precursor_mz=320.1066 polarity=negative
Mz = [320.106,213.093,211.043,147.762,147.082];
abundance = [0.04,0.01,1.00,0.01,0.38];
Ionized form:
[M-H]-
So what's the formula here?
C15H19N3O3S
Q: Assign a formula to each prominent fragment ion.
211.043 C10H11O3S-; 147.082 C10H11O-
Which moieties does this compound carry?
sulfonamide; benzene ring; pyrazole
What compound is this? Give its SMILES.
Cc1n[nH]c(C)c1NS(=O)(=O)c1ccc2c(c1)CC(C)(C)O2
So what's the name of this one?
N-(3,5-dimethyl-1H-pyrazol-4-yl)-2,2-dimethyl-2,3-dihydro-1-benzofuran-5-sulfonamide
Instrument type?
Bruker timsTOF Pro 2
Energy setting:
40 eV
CCS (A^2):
180.2
